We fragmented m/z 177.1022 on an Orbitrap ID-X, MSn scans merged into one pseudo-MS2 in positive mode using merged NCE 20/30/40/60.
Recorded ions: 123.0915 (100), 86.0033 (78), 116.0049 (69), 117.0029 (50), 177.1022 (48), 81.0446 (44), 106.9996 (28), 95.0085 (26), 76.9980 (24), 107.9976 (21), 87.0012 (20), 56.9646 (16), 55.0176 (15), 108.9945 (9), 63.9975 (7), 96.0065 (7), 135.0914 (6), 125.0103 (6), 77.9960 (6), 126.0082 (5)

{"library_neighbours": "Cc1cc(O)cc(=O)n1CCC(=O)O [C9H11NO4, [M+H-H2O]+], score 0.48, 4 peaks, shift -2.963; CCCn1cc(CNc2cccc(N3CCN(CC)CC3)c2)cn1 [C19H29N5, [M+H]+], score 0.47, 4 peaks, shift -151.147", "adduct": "[M+H-H2O]+", "candidate_formulas": "C10H14N2O2 (-0.2 ppm), C5H15ClN6 (+4.2 ppm)", "formula": "C10H14N2O2", "smiles": "O=C(O)CCn1ncc2c1CCCC2"}
